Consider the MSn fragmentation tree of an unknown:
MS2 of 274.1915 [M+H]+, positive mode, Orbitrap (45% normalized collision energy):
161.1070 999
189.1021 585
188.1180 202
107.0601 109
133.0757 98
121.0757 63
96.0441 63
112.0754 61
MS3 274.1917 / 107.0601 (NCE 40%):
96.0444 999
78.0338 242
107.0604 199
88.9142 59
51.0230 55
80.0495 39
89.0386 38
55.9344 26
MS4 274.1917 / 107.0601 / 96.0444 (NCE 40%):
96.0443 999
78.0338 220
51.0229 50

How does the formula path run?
C16H24N3O+, minus C10H17NO gives C6H7N2+
- State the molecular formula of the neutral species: C16H23N3O
- Proposed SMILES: c1ccnc(N2CCCC(C(=O)NC3CCCC3)C2)c1
